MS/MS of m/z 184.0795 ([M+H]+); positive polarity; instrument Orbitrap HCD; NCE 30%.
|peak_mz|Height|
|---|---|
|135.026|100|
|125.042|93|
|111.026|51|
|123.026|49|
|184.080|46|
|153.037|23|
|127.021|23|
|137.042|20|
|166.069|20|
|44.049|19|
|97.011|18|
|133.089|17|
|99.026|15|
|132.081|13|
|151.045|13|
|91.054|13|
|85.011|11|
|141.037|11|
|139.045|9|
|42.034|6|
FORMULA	C9H13NOS
SMILES	CNCC1OCCc2ccsc21
NAME	Ulotaront
